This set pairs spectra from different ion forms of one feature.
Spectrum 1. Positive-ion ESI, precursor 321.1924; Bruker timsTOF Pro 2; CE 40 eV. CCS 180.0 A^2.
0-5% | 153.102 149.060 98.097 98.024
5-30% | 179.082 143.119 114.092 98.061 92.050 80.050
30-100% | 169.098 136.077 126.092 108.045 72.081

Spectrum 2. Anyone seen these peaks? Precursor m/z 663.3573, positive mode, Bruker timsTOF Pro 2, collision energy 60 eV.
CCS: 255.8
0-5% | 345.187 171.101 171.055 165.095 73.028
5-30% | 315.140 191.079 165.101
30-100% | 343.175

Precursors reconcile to 320.1851 from 321.1924 as [M+H]+, 320.1840 from 663.3573 as [2M+Na]+.
FORMULA	C16H24N4O3
FRAGMENTS	from the [M+H]+ precursor, 169.098 C8H13N2O2+, 136.077 C8H10NO+, 126.092 C7H12NO+, 108.045 C6H6NO+, 72.081 C4H10N+
SMILES	O=C(CCNC(=O)NCc1cccnc1OCC)N1CCCC1
